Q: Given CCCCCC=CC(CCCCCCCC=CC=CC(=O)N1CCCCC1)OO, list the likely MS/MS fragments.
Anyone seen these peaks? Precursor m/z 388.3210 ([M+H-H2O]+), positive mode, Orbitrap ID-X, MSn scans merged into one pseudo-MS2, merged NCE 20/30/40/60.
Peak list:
55.0177(8)[C3H3O+]  57.0697(7)[C4H9+]  67.0540(12)[C5H7+]  69.0696(11)[C5H9+]  77.0385(5)[C6H5+]  79.0540(8)[C6H7+]  81.0696(12)[C6H9+]  85.0644(11)[C5H9O+]  86.0961(23)[C5H12N+]  91.0540(5)[C7H7+]  93.0696(7)[C7H9+]  95.0853(10)[C7H11+]  97.0645(6)[C6H9O+]  107.0489(10)[C7H7O+]  112.0755(7)[C6H10NO+]  121.1009(6)[C9H13+]  125.0958(6)[C8H13O+]  257.2263(6)[C19H29+]  303.2322(10)[C20H31O2+]  388.3215(100)[C25H42NO2+].
